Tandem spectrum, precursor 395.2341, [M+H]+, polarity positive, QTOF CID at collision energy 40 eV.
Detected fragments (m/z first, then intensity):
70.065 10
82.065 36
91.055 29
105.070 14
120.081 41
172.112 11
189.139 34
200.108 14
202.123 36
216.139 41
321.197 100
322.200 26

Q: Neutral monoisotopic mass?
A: 394.2256
Q: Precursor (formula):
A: C24H31N2O3+
Q: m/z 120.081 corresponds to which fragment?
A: C8H10N+
Q: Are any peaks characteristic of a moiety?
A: 91.055 = benzyl/tropylium
Q: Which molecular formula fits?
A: C24H30N2O3
Q: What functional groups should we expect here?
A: amide, benzene ring, piperidine
Q: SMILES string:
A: CCOC(C(=O)N1CCC(NC(=O)CCc2ccccc2)CC1)c1ccccc1
